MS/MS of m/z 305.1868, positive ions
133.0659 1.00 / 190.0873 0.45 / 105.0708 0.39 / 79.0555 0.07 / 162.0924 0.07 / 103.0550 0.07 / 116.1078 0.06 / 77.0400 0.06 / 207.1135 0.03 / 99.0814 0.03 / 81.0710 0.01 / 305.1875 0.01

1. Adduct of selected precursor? [M+H]+
2. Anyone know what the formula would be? C17H24N2O3
3. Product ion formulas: 190.0873 C11H12NO2+; 162.0924 C10H12NO+; 133.0659 C9H9O+; 116.1078 C6H14NO+; 105.0708 C8H9+; 103.0550 C8H7+; 79.0555 C6H7+; 77.0400 C6H5+
4. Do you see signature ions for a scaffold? 77.0400 = phenyl
5. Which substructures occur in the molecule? amide; benzene ring
6. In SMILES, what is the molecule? C1COCCC1(C)NC(=O)CNC(=O)c1cc(C)cc(C)c1
7. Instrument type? Bruker timsTOF Pro 2
8. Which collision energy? 20/40/60 eV combined
9. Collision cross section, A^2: 182.5
